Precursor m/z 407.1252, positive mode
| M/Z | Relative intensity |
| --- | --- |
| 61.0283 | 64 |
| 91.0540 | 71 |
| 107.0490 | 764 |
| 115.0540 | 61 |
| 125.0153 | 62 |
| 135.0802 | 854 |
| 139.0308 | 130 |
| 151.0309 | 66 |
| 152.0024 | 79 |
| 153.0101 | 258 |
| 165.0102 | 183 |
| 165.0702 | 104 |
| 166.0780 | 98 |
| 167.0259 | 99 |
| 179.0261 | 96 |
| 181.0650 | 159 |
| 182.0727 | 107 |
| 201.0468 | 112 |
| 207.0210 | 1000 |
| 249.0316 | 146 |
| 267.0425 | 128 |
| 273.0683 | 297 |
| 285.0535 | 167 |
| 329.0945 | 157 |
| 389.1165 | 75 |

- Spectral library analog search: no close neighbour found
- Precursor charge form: [M+H-H2O]+
- Which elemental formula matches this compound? C21H25ClO7
- Major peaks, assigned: 207.0210 C11H8ClO2+; 135.0802 C9H11O+; 107.0490 C7H7O+
- Product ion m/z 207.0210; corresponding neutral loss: C10H16O4
- Are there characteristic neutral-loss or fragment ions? 107.0490 = hydroxybenzyl
- Translate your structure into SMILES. CCOc1ccc(Cc2cc(C3(O)OC(CO)C(O)C(O)C3O)ccc2Cl)cc1
- Structure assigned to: Dapagliflozin impurity
- MS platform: Orbitrap ID-X
- Collision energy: NCE 15/20/60 merged
